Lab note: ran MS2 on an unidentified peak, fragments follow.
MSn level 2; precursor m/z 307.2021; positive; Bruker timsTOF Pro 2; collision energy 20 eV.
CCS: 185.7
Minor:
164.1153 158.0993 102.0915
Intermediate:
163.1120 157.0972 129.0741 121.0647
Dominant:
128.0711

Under [M+H]+, neutral M equals 307.2021 - 1.0073 = 306.1948 Da.
Q: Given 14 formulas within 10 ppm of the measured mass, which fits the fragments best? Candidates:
C17H26N2O3 +1.6 ppm, 94%
C14H27FN2O4 -2.2 ppm, 79%
C11H27N6O2P +4.9 ppm, 79%
C10H23FN8O2 +6.6 ppm, 90%
C14H30N2O3S -9.4 ppm, 85%
Chosen: C17H26N2O3. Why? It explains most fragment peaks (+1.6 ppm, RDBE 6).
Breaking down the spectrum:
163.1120 C11H15O+, loss of C6H12N2O2
157.0972 C7H13N2O2+, loss of C10H14O
128.0711 C6H10NO2+, loss of C11H17NO
121.0647 C8H9O+, loss of C9H18N2O2
Q: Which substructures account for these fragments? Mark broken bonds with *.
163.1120 *Cc1ccc(OCCC)cc1C
157.0972 *CNC(=O)N1CCCC1CO
128.0711 *C(=O)N1CCCC1CO
Best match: C(NC(=O)N1CCCC1CO)c1ccc(OCCC)cc1C [C17H26N2O3]
